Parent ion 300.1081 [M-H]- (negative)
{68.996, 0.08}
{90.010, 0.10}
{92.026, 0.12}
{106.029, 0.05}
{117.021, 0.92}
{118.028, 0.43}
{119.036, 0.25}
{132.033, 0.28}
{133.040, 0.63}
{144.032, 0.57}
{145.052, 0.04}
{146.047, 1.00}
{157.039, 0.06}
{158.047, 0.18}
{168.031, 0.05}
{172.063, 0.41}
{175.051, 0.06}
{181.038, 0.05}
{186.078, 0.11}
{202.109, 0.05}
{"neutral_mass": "301.1150", "formula": "C12H14F3N5O", "precursor_ion": "C12H13F3N5O-", "fragments": "172.063 C8H6N5-, 146.047 C6H4N5-, 144.032 C6H2N5-, 119.036 C5H3N4-, 117.021 C5HN4-", "smiles": "CC1(C)CN(c2ncnc3nc[nH]c23)CC(C(F)(F)F)O1", "instrument": "Bruker timsTOF Pro 2", "collision_energy": "60 eV", "ccs": "163.4"}
